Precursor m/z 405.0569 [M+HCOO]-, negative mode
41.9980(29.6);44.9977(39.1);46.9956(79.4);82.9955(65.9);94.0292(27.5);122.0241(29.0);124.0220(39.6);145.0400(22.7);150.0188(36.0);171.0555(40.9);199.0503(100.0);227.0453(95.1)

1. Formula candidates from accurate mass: C17H19ClF2S2 (+0.6 ppm), C9H17FN4O6S2 (+3.7 ppm), C17H16N2O3S2 (-4.3 ppm); 75 CHNOPSFCl formulas within 5 ppm
2. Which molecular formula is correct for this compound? C17H16N2O3S2
3. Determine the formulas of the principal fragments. 227.0453 C12H7N2O3-; 199.0503 C11H7N2O2-; 150.0188 C7H4NO3-; 124.0220 C6H6NS-; 122.0241 C6H4NO2-; 82.9955 C4H3S-; 46.9956 CH3S-; 41.9980 CNO-
4. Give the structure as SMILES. CSc1ncccc1C(=O)NCC(O)(c1ccoc1)c1cccs1
5. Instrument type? Orbitrap ID-X
6. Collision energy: NCE 60%
